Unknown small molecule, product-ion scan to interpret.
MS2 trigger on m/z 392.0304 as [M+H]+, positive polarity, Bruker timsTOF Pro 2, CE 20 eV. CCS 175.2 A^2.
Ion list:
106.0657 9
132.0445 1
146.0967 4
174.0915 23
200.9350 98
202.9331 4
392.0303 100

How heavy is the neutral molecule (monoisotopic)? 391.0219. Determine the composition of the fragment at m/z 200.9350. C7H3BrFO+. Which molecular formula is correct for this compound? C18H15BrFNO3. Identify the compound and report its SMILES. O=C(OCC1CC(=O)N(c2ccccc2)C1)c1cccc(F)c1Br.
